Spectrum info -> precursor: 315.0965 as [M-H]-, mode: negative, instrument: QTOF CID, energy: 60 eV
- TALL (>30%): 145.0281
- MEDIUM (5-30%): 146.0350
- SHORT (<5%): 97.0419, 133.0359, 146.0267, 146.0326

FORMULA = C14H15F3N2O3
SMILES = O=C(O)CN1CCN(C(=O)c2cccc(C(F)(F)F)c2)CC1
NAME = 2-{4-[3-(trifluoromethyl)benzoyl]piperazin-1-yl}acetic acid
